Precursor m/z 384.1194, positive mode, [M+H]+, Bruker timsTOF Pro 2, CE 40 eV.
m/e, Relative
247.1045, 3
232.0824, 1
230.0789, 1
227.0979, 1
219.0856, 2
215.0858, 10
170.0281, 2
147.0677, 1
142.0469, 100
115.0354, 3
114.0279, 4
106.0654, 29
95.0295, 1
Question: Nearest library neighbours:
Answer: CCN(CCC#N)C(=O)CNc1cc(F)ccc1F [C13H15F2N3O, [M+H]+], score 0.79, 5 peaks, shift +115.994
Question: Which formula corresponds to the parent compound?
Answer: C17H19F2N3O3S
Question: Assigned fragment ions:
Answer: 142.0469 C7H6F2N+, 115.0354 C6H5F2+, 106.0654 C7H8N+
Question: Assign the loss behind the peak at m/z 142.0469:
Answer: C10H14N2O3S
Question: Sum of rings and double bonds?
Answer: 9
Question: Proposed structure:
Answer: Cc1ccc(NC(=O)CNc2cc(F)cc(F)c2)cc1S(=O)(=O)N(C)C
